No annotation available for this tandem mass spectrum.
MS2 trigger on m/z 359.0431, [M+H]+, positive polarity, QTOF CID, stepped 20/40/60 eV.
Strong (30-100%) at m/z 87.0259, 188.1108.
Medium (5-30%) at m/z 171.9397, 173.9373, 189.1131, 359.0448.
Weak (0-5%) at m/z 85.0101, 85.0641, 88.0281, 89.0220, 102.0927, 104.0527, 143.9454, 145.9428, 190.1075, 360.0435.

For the [M+H]+ case the neutral comes to 359.0431 - 1.0073 = 358.0358 Da.
Allowing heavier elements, C14H19BrN2O2S fits at +2.1 ppm (RDBE 6).
How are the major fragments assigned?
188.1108 C9H18NOS+, loss of C5H2BrNO
171.9397 C5H3BrNO+, loss of C9H17NOS
143.9454 C4H3BrN+, loss of C10H17NO2S
87.0259 C4H7S+, loss of C10H13BrN2O2
85.0101 C4H5S+, loss of C10H15BrN2O2
Give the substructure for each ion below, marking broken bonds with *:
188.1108 *N(CC1CCCO1)C1CCSC1
171.9397 *C(=O)c1cc(Br)c[nH]1
143.9454 *c1cc(Br)c[nH]1
87.0259 *C1CCSC1
Pretty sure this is O=C(c1cc(Br)c[nH]1)N(CC1CCCO1)C1CCSC1 - formula checks out as C14H19BrN2O2S.
